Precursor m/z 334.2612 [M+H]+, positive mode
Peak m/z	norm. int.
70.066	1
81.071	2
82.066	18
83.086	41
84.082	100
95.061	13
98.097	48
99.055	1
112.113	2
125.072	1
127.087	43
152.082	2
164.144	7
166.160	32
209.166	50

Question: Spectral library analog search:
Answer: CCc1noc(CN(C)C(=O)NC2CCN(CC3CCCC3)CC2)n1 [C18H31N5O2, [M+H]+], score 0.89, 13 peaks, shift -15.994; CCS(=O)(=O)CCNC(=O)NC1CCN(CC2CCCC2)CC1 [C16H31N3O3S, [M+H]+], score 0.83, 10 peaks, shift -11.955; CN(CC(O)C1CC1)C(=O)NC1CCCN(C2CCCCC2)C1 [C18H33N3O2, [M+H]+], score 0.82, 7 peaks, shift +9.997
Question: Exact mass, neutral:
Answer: 333.2529
Question: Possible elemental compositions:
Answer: C15H32FN5O2 (-0.2 ppm), C18H31N5O (+3.2 ppm), C18H39NS2 (+4.6 ppm), C15H35N5OS (-6.9 ppm), C17H35NO5 (+7.2 ppm); 7 CHNOPSFCl formulas within 10 ppm
Question: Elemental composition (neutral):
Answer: C18H31N5O
Question: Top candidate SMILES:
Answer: CN(CCn1cccn1)C(=O)NC1CCN(CC2CCCC2)CC1
Question: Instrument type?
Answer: Bruker timsTOF Pro 2
Question: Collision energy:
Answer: 60 eV
Question: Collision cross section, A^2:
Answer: 181.5
